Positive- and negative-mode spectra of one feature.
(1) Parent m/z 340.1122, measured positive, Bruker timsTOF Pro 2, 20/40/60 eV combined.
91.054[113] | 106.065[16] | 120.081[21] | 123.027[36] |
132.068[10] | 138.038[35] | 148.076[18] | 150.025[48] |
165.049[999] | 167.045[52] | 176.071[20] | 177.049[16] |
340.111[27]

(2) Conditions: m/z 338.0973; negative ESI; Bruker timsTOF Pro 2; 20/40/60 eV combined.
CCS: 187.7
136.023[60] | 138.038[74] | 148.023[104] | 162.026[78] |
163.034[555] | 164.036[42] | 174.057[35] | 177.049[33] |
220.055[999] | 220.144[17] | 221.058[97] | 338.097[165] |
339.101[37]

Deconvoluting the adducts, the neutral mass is 339.1049 from 340.1122 as [M+H]+, 339.1046 from 338.0973 as [M-H]-.
FORMULA: C18H17N3O2S
FRAGMENTS: from the [M-H]- precursor, 220.055 C10H10N3OS-; 163.034 C8H7N2S-; 162.026 C8H6N2S-; 148.023 C8H6NS-; 136.023 C7H6NS-
NAME: N-{[(6-methyl-1,3-benzothiazol-2-yl)carbamoyl]methyl}-2-phenylacetamide
SMILES: Cc1ccc2nc(NC(=O)CNC(=O)Cc3ccccc3)sc2c1
